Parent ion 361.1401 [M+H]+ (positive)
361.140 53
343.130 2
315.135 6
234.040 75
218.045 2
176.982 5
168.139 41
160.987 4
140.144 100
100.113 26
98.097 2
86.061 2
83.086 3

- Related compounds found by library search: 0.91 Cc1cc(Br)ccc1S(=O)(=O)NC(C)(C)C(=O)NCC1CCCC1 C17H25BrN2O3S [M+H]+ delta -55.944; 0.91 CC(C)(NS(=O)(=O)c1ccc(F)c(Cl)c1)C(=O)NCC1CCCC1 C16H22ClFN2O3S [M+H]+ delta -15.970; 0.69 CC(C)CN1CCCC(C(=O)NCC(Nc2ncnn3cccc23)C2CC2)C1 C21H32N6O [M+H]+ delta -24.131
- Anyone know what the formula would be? C16H22F2N2O3S
- Which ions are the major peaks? 234.040 C9H10F2NO2S+, 168.139 C10H18NO+, 140.144 C9H18N+
- Elucidated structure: CC(C)(NS(=O)(=O)c1ccc(F)c(F)c1)C(=O)NCC1CCCC1
- MS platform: Bruker timsTOF Pro 2
- Which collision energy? 20 eV
- CCS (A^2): 185.2
